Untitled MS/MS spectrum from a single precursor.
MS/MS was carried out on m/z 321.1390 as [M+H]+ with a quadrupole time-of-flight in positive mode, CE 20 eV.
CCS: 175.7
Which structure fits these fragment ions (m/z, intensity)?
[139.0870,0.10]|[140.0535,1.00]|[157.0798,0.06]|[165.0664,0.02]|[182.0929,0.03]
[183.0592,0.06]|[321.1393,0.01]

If [M+H]+ is correct, the neutral compound is 321.1390 - 1.0073 = 320.1317 Da.
Mass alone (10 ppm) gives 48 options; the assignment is C15H20N4O2S, error +3.2 ppm, RDBE 8.
Main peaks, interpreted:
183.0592 C8H11N2OS+, loss of C7H10N2O
182.0929 C8H12N3O2+, loss of C7H9NS
157.0798 C7H13N2S+, loss of C8H8N2O2
140.0535 C7H10NS+, loss of C8H11N3O2
139.0870 C7H11N2O+, loss of C8H10N2OS
The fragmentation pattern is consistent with COc1ncc(C)cc1NC(=O)NC(C)(C)c1nc(C)cs1, formula C15H20N4O2S.
